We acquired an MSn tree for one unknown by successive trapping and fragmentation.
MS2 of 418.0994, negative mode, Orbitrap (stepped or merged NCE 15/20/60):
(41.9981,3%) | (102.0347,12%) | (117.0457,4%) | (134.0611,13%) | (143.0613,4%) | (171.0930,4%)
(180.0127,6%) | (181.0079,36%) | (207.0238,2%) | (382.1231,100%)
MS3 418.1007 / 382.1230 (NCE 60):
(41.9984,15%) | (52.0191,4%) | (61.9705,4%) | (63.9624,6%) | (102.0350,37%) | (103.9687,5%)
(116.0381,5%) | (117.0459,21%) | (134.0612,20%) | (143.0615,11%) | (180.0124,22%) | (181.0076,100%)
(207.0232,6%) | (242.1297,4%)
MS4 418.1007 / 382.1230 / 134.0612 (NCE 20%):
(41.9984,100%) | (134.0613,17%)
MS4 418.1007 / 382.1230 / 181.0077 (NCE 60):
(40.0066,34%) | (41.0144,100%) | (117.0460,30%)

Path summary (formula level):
C20H21ClN3O3S-, minus ClH gives C20H20N3O3S-, minus C12H12N2O2S gives C8H8NO-
C20H21ClN3O3S-, minus ClH gives C20H20N3O3S-, minus C13H15NO gives C7H5N2O2S-
Which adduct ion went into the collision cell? [M+Cl]-. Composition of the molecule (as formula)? C20H21N3O3S. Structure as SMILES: Cc1ccc(C(=O)N2CCC(N=C3NS(=O)(=O)c4ccccc43)CC2)cc1.
